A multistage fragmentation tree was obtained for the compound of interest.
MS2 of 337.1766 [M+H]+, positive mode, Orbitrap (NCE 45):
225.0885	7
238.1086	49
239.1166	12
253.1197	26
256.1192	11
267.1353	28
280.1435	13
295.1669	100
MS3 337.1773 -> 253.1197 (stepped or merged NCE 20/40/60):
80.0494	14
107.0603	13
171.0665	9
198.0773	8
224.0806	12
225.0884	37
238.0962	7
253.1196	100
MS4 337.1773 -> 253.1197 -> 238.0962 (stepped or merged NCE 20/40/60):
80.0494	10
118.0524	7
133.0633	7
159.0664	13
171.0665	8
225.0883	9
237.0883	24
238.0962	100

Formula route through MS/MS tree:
C18H21N6O+ -(C5H8O)-> C13H13N6+ -(CH3)-> C12H10N6+
Formula: C18H20N6O
Smiles: CCn1cnc2c(Nc3ccc(N(C(C)=O)C4CC4)cc3)ncnc21
